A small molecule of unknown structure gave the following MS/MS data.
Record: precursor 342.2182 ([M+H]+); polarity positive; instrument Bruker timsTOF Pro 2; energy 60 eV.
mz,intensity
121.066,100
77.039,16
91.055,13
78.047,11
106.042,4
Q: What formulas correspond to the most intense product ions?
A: 121.066 C8H9O+; 91.055 C7H7+; 77.039 C6H5+
Q: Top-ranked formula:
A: C20H27N3O2
Q: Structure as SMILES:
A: COc1ccc(CN2CCCN(C(=O)C3(C#N)CCCC3)CC2)cc1
